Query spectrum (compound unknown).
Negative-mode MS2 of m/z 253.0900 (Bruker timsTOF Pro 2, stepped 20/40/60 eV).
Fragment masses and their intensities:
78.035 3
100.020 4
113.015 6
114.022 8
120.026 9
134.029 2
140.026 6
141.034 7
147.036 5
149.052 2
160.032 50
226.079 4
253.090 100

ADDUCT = [M-H]-
FORMULA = C14H11FN4
SMILES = Fc1cccc2c(NCc3cccnc3)ncnc12
NAME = 8-fluoro-N-[(pyridin-3-yl)methyl]quinazolin-4-amine
